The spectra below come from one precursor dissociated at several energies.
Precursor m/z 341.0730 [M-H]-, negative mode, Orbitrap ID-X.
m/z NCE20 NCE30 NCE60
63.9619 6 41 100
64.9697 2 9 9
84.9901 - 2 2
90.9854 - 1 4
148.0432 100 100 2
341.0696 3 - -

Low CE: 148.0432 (C5H10NO2S-) most intense. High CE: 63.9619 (O2S-) most intense.
Label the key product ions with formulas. 148.0432 C5H10NO2S-, 63.9619 O2S-
Which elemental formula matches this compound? C15H19ClN2O3S
Assigned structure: O=C(NC1CCc2c(Cl)cccc21)N1CCCS(=O)(=O)CC1
